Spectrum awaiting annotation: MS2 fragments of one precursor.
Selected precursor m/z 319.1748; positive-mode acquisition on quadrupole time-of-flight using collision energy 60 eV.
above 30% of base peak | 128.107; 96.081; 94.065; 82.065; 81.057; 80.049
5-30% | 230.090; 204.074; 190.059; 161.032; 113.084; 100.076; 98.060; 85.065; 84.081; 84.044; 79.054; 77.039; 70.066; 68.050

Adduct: [M+H]+
Neutral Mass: 318.1667
Precursor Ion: C14H22F3N4O+
Fragments: 128.107 C7H14NO+; 96.081 C6H10N+; 94.065 C6H8N+; 84.081 C5H10N+; 82.065 C5H8N+; 80.049 C5H6N+; 79.054 C6H7+; 68.050 C4H6N+
Formula: C14H21F3N4O
Rdbe: 5
Groups: methoxy, tertiary amine, pyrrolidine, pyrimidine, trifluoromethyl
Smiles: COC1CC(CN(C)c2nc(C)cc(C(F)(F)F)n2)N(C)C1
Name: N-{[(2S,4S)-4-methoxy-1-methylpyrrolidin-2-yl]methyl}-N,4-dimethyl-6-(trifluoromethyl)pyrimidin-2-amine
